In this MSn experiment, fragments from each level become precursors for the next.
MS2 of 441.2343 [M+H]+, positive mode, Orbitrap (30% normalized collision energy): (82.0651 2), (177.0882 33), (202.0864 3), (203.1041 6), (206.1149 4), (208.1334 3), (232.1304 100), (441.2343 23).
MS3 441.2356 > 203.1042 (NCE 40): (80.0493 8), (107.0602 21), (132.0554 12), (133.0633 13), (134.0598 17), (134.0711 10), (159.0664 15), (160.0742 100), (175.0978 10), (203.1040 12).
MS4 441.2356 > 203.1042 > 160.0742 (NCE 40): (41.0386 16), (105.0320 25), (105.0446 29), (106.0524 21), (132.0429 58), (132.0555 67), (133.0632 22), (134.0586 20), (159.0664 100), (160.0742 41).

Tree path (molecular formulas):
C21H29N8O3+ -(C12H18N2O3)-> C9H11N6+ -(CH3N2)-> C8H8N4+
Question: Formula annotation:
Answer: C21H28N8O3
Question: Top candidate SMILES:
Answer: COc1ccc(CCNC(=O)CN2CCN(c3ncnc4c3nnn4C)CC2)cc1OC
